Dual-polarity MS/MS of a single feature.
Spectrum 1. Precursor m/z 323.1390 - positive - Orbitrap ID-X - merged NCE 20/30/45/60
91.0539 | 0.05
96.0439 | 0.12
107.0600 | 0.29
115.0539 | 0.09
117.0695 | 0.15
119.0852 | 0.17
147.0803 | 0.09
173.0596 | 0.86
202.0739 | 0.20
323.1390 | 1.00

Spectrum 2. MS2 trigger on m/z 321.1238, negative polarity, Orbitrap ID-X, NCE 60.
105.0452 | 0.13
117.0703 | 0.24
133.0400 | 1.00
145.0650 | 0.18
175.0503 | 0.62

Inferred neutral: 322.1317 from 323.1390 as [M+H]+, 322.1311 from 321.1238 as [M-H]-
Neutral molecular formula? C19H18N2O3
Main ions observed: from the [M-H]- precursor, 175.0503 C9H7N2O2-; 145.0650 C10H9O-; 133.0400 C7H5N2O-; 117.0703 C9H9-; 105.0452 C6H5N2-
Translate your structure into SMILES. CC(=O)Nc1ccc(NC(=O)c2oc3ccc(C)cc3c2C)cc1
